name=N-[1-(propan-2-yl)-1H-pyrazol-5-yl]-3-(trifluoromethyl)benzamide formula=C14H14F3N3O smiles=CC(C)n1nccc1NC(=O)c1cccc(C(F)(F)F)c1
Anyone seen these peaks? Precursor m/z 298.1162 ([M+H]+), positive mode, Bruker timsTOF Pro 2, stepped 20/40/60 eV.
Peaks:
big peaks (over 30%): 145.0268 [C7H4F3+],173.0220 [C8H4F3O+],238.0590 [C11H7F3N3+],256.0696 [C11H9F3N3O+]
mid-size peaks (5 to 30%): 298.1162 [C14H15F3N3O+]
small peaks (up to 5%): 95.0300,236.0635 [C11H8F2N3O+]
Ion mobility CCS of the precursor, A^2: 168.9
